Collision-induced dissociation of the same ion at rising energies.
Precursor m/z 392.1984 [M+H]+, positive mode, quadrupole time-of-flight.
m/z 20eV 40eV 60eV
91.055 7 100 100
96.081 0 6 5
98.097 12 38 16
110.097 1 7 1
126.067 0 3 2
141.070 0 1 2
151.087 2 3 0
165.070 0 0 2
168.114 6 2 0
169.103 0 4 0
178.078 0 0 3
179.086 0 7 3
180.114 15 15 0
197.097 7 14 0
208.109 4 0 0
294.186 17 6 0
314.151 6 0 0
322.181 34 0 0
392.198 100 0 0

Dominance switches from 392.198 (C23H26N3O3+) to 91.055 (C7H7+) across the collision energy range.
Can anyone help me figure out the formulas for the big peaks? 322.181 C21H24NO2+, 294.186 C20H24NO+, 197.097 C14H13O+, 180.114 C9H14N3O+, 98.097 C6H12N+, 91.055 C7H7+. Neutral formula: C23H25N3O3. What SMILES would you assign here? c1(OCC(=O)N2CCCCCC2c2ncon2)ccccc1Cc1ccccc1.
